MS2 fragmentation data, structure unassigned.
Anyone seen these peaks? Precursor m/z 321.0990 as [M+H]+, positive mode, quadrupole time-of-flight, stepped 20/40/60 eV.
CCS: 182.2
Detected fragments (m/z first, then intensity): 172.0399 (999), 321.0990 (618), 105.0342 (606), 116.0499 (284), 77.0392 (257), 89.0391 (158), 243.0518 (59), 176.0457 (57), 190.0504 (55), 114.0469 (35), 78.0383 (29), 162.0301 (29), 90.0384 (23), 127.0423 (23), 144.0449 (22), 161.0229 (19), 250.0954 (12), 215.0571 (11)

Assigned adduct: [M+H]+. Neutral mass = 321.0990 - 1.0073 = 320.0917 Da.
Searched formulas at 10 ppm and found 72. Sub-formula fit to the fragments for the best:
C14H13FN4O4 -1.1 ppm, 96%
C9H14ClFN8O2 +1.5 ppm, 96%
C17H12N4O3 +2.4 ppm, 95%
C9H16N6O5S +4.5 ppm, 94%
Tie-break: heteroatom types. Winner C17H12N4O3 (+2.4 ppm, RDBE 14); runner-up C14H13FN4O4 needs more element kinds.
Annotated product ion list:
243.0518 C11H7N4O3+, loss of benzene (C6H6)
176.0457 C8H6N3O2+, loss of C9H7NO
116.0499 C8H6N+, loss of C9H7N3O3
77.0392 C6H5+, loss of C11H8N4O3; phenyl
Fragment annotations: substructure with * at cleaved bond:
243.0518 *c1cc(-c2nc(-c3cccnc3OC)no2)no1
176.0457 *c1nc(-c2cccnc2OC)no1
77.0392 *c1ccccc1
Identified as COc1ncccc1-c1noc(-c2cc(-c3ccccc3)on2)n1 (molecular formula C17H12N4O3).
